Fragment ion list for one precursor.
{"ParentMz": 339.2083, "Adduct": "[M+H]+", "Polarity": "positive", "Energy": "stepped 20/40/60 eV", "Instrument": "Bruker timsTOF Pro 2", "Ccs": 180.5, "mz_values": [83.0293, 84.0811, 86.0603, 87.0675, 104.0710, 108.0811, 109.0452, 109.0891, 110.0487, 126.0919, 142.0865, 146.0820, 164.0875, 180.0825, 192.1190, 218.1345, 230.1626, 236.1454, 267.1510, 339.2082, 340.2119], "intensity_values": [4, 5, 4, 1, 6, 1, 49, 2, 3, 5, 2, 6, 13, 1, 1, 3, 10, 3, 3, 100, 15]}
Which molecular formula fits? C18H27FN2O3
Give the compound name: 2-({4-[(3-fluorophenyl)methyl]-6,6-dimethylmorpholin-2-yl}methoxy)-N,N-dimethylacetamide
Write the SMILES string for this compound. CN(C)C(=O)COCC1CN(Cc2cccc(F)c2)CC(C)(C)O1
